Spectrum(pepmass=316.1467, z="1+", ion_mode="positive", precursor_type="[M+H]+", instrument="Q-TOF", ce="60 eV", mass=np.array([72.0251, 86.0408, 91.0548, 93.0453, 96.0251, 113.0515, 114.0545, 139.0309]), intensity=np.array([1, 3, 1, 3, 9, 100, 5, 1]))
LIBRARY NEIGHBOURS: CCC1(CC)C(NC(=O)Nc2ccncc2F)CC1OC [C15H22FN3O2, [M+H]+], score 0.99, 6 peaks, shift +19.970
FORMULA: C17H18FN3O2
GROUPS: urea, benzene ring, pyridine, aryl fluoride
SMILES: O=C(NCc1ccccc1OC1CCC1)Nc1ccncc1F
NAME: 1-[(2-cyclobutoxyphenyl)methyl]-3-(3-fluoropyridin-4-yl)urea
